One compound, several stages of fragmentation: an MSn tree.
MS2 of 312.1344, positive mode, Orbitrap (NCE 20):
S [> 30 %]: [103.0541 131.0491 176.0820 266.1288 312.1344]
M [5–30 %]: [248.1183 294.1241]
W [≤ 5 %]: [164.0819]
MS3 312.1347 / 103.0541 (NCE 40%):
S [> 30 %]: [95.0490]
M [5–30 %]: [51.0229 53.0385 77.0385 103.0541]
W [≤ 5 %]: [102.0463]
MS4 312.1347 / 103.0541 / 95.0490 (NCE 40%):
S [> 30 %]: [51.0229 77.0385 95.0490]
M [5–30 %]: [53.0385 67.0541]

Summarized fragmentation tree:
C17H18N3O3+, minus C9H11N3O3 gives C8H7+
ADDUCT	[M+H]+
FORMULA	C17H17N3O3
SMILES	C1(c2nccc(C(=O)NCC(C(=O)O)c3ccccc3)n2)CC1
